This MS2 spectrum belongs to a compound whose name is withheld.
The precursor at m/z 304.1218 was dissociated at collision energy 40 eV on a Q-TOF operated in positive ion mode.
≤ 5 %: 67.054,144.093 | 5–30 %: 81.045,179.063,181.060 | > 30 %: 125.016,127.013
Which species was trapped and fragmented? [M+H]+. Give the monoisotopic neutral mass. 303.1138. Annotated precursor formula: C16H19ClN3O+. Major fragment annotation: 179.063 C11H12Cl+; 125.016 C7H6Cl+; 81.045 C4H5N2+. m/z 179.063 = C11H12Cl+. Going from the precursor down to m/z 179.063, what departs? C5H7N3O. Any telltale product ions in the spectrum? 125.016 = chlorobenzyl. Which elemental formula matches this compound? C16H18ClN3O. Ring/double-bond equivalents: 9. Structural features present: amide; benzene ring; pyrazole; aryl chloride. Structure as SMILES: O=C(NCc1cc[nH]n1)C1(c2ccc(Cl)cc2)CCCC1. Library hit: 1-(4-chlorophenyl)-N-[(1H-pyrazol-3-yl)methyl]cyclopentane-1-carboxamide.
